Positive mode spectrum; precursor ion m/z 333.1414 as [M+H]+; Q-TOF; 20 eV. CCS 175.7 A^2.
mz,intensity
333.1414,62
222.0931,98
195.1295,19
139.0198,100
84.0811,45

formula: C18H18F2N2O2
smiles: O=C(c1ccc(O)cc1F)N1CCC(Nc2ccc(F)cc2)CC1
